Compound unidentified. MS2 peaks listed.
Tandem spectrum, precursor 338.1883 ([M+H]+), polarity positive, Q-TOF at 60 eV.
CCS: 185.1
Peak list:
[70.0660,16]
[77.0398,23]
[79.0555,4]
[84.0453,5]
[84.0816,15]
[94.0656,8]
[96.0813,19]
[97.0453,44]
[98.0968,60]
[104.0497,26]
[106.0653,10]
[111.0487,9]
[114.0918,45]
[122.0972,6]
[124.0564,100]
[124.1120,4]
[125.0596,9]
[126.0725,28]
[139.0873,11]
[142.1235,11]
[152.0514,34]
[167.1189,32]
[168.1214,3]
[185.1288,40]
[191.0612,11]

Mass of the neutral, [M+H]+ basis: 338.1883 - 1.0073 = 337.1810 Da
Candidates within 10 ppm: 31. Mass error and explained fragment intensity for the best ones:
C17H24FN3O3 +2.5 ppm, 98%
C11H25FN7O2P +5.6 ppm, 89%
C10H21F2N9O2 +7.1 ppm, 89%
C12H22F3N7O -8.2 ppm, 88%
C15H23F4N3O +9.8 ppm, 88%
The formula C17H24FN3O3 best accounts for the observed fragments, at +2.5 ppm and RDBE 7.
Key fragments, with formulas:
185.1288 C9H17N2O2+, loss of C8H8FNO
152.0514 C8H7FNO+, loss of C9H18N2O2
126.0725 C7H9FN+, loss of C10H16N2O3
124.0564 C7H7FN+, loss of C10H18N2O3
114.0918 C6H12NO+, loss of C11H13FN2O2
104.0497 C7H6N+, loss of C10H19FN2O3
98.0968 C6H12N+, loss of C11H13FN2O3
97.0453 C6H6F+, loss of C11H19N3O3
96.0813 C6H10N+, loss of C11H15FN2O3
Structural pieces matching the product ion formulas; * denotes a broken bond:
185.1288 *C(=O)NCCCN1CCC(O)CC1
152.0514 *C(=O)Nc1cc(C)ccc1F
126.0725 *Nc1cc(C)ccc1F
124.0564 *Nc1cc(C)ccc1F
Final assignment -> N-(2-fluoro-5-methylphenyl)-N'-[3-(4-hydroxypiperidin-1-yl)propyl]ethanediamide, C17H24FN3O3, Cc1ccc(F)c(NC(=O)C(=O)NCCCN2CCC(O)CC2)c1
